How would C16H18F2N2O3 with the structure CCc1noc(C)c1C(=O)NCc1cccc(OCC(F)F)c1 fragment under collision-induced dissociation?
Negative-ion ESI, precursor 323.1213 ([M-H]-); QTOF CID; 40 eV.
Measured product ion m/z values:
- low (below 5%): 65.9994, 94.0284, 108.0445, 118.0308, 151.0544
- mid (5-30%): 65.9978, 68.0504, 81.0221, 83.0501, 120.0456, 144.0447, 146.0231, 151.0507, 152.0586, 165.0653, 257.0927
- high (above 30% of base peak): 82.0298, 92.0496, 110.0617, 137.0358
